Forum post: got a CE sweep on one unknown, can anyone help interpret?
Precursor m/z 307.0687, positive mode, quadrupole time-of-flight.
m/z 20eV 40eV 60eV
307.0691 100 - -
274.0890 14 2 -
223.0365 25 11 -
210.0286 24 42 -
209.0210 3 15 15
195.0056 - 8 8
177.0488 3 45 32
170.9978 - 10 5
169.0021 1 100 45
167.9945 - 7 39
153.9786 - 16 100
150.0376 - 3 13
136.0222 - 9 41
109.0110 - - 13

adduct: [M+H]+
fragments: 223.0365 C10H11N2S2+, 210.0286 C9H10N2S2+, 209.0210 C9H9N2S2+, 177.0488 C9H9N2S+
formula: C13H14N4OS2
smiles: Cc1nc(SCc2nnc(C)o2)c2c(C)c(C)sc2n1
name: 2-methyl-5-[({2,5,6-trimethylthieno[2,3-d]pyrimidin-4-yl}sulfanyl)methyl]-1,3,4-oxadiazole
